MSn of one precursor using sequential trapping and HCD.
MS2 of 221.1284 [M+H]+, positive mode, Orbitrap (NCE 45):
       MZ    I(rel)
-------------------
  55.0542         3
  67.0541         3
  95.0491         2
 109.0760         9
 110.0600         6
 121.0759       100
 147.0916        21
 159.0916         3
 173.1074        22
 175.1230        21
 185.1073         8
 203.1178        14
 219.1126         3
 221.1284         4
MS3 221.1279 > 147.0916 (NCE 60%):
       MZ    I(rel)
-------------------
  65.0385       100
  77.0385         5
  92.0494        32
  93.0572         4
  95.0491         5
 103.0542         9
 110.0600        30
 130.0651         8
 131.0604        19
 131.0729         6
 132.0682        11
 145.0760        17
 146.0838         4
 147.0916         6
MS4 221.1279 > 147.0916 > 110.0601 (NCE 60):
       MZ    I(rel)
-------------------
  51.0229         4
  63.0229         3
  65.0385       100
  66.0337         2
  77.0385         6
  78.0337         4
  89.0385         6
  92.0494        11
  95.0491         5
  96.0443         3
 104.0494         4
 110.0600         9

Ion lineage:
C12H17N2O2+ -(C3H6O2)-> C9H11N2+
FORMULA	C12H16N2O2
SMILES	Cc1ccc(N2CCC(C(=O)O)CC2)nc1
